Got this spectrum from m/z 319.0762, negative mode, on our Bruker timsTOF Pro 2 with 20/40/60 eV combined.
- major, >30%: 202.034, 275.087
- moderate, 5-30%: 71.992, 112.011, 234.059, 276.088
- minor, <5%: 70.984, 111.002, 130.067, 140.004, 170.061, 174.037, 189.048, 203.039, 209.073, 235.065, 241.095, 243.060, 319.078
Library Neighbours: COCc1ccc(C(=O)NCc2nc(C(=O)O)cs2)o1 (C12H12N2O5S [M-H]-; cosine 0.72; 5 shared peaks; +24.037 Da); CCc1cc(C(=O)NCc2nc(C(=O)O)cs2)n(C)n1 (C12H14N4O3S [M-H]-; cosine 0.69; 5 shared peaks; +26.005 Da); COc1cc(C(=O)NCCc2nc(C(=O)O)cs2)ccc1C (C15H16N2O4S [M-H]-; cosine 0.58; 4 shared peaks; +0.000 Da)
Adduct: [M-H]-
Neutral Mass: 320.0831
Formula: C15H16N2O4S
Fragments: 275.087 C14H15N2O2S-, 243.060 C13H11N2OS-, 112.011 C4H4N2S-, 111.002 C4H3N2S-
Name: 2-[(2-methoxy-2-phenylpropanamido)methyl]-1,3-thiazole-4-carboxylic acid
Smiles: c1ccccc1C(C)(OC)C(=O)NCc1nc(C(=O)O)cs1
